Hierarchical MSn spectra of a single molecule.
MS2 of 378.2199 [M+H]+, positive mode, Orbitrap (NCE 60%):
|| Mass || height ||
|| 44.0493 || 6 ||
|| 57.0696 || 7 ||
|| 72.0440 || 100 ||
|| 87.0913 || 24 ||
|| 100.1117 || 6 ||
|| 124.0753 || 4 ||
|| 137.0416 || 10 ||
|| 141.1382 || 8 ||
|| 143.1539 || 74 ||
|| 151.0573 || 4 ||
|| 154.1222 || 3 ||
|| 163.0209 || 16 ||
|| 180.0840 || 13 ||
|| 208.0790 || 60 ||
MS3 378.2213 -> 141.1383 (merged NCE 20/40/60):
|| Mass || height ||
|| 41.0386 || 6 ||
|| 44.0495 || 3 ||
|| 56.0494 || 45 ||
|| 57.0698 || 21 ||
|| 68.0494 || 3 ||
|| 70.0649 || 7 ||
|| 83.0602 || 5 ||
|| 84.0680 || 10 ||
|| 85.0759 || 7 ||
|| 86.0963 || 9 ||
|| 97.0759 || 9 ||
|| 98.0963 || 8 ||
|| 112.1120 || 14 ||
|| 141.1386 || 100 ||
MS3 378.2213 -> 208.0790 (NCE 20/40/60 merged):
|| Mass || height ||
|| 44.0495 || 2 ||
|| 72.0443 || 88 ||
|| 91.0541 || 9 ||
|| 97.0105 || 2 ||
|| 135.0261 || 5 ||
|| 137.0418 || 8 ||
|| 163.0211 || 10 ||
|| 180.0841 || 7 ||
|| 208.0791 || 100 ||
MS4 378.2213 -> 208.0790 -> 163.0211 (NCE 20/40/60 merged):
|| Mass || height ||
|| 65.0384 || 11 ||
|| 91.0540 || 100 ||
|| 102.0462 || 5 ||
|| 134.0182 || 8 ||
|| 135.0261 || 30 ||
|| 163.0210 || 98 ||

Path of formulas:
C20H32N3O2S+ -(C12H15NO2S)-> C8H17N2+
C20H32N3O2S+ -(C9H18N2O)-> C11H14NOS+ -(C2H7N)-> C9H7OS+
Which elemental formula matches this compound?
C20H31N3O2S
Putative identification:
N,N-DIMETHYL-5-[4-(2-METHYLPROPYL)PIPERAZINE-1-CARBONYL]-4,5,6,7-TETRAHYDRO-1-BENZOTHIOPHENE-2-CARBOXAMIDE
SMILES:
CC(C)CN1CCN(C(=O)C2CCc3sc(C(=O)N(C)C)cc3C2)CC1
